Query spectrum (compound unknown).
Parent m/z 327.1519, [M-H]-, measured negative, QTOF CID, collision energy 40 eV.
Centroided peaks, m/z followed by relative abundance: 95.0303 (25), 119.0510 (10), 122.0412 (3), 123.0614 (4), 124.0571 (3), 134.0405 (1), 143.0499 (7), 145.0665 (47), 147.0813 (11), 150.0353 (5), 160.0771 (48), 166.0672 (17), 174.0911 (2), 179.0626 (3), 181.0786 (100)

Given [M-H]-, one obtains M = 327.1519 + 1.0073 = 328.1592 Da.
The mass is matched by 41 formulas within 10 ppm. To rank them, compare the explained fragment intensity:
C19H21FN2O2 +1.4 ppm, 100%
C16H22F2N2O3 -2.0 ppm, 98%
C12H18F2N8O +6.1 ppm, 98%
C16H25FN2O2S -8.8 ppm, 98%
C19H24N2OS -5.4 ppm, 97%
The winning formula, C19H21FN2O2, shows a +1.4 ppm deviation and RDBE 10.
Fragment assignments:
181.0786 C9H10FN2O-, loss of C10H10O
166.0672 C9H9FNO-, loss of C10H11NO
160.0771 C10H10NO-, loss of C9H10FNO
147.0813 C10H11O-, loss of C9H9FN2O
143.0499 C10H7O-, loss of C9H13FN2O
124.0571 C7H7FN-, loss of C12H13NO2
95.0303 C6H4F-, loss of C13H16N2O2
Fragment-to-structure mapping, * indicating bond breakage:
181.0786 *NCC(=O)NCc1ccc(F)cc1
166.0672 *CC(=O)NCc1ccc(F)cc1
160.0771 *NC1CCCc2c(O)cccc21
147.0813 *C1CCCc2c(O)cccc21
Output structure O=C(CNC1CCCc2c(O)cccc21)NCc1ccc(F)cc1, formula C19H21FN2O2.
